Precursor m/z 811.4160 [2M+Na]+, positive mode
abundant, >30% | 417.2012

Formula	C21H26N6O2
Instrument	Bruker timsTOF Pro 2
Collision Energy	20/40/60 eV combined
Ccs	274.4
